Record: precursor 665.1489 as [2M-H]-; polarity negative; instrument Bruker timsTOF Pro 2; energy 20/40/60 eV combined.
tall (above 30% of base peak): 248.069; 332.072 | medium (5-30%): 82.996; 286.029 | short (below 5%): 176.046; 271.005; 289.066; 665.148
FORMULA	C15H15N3O4S
FRAGMENTS	286.029 C13H8N3O3S-; 248.069 C11H10N3O4-; 82.996 C4H3S-
GROUPS	ester, thiophene, pyrimidine
SMILES	CCOC(=O)C1=C(C)Nc2[nH]c(=O)[nH]c(=O)c2C1c1cccs1
